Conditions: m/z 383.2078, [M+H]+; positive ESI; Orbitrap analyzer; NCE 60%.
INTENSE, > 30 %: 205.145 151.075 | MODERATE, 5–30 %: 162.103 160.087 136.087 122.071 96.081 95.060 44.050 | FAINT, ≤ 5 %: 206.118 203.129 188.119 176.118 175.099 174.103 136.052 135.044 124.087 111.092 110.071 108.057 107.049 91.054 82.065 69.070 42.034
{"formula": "C21H26N4O3", "diagnostic_ions": "107.049 = hydroxybenzyl", "smiles": "COc1ccc(CC(=O)N2CC3CN(c4nccc(C)n4)CC3C2)cc1OC"}
